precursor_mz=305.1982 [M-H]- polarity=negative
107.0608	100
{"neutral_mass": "306.2056", "formula": "C16H26N4O2", "fragments": "107.0608 C6H7N2-", "smiles": "Cc1nc2c([nH]1)CC(C(=O)NCCCN1CCOCC1)CC2", "instrument": "Orbitrap ID-X", "collision_energy": "NCE 60%"}
